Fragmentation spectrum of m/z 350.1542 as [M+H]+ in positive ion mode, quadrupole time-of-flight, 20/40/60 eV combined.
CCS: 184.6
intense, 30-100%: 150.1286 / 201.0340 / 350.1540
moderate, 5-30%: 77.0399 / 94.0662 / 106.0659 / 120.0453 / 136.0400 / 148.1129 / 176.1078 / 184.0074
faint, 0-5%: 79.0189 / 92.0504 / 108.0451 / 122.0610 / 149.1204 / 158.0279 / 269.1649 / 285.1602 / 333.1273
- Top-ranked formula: C17H23N3O3S
- Which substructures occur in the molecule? amide, sulfonamide, benzene ring
- What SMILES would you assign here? N(CCCC)(C(=O)c1[nH]c(C)c(S(N)(=O)=O)c1C)c1ccccc1
